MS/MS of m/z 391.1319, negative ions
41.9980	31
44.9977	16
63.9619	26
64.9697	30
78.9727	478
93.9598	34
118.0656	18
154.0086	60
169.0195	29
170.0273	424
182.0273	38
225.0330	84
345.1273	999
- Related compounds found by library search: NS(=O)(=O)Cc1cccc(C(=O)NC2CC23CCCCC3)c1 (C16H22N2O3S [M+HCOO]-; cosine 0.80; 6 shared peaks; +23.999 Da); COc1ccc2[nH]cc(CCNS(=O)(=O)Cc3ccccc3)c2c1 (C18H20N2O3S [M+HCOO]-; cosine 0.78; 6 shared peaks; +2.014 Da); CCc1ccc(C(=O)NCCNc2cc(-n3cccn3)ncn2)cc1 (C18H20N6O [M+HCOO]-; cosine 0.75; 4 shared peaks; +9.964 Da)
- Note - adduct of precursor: [M+HCOO]-
- Molecule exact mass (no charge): 346.1351
- Formula: C18H22N2O3S
- Give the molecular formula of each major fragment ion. 345.1273 C18H21N2O3S-, 225.0330 C9H9N2O3S-, 170.0273 C7H8NO2S-, 154.0086 C7H6O2S-, 78.9727 HNO2S-
- Connectivity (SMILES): CCC(C(=O)NCCc1ccc(S(N)(=O)=O)cc1)c1ccccc1
- Which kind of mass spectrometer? Orbitrap ID-X
- Energy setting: merged NCE 15/20/60
